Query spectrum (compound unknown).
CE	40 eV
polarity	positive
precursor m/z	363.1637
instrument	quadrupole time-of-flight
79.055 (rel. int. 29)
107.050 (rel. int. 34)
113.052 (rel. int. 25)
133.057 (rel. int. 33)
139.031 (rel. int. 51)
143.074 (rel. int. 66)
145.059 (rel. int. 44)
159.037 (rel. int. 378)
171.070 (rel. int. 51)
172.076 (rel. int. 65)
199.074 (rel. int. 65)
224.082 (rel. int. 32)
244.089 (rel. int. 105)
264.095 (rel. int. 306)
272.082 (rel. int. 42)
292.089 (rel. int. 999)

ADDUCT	[M+H]+
FRAGMENTS	292.089 C14H12F2N3O2+; 264.095 C13H12F2N3O+; 159.037 C6H5F2N2O+
FORMULA	C18H20F2N4O2
RDBE	10
GROUPS	amide, benzene ring, pyrazole
SMILES	Cc1ccc(C(=O)NCC2CC2)cc1NC(=O)c1ccnn1CC(F)F
NAME	N-{5-[(cyclopropylmethyl)carbamoyl]-2-methylphenyl}-1-(2,2-difluoroethyl)-1H-pyrazole-5-carboxamide
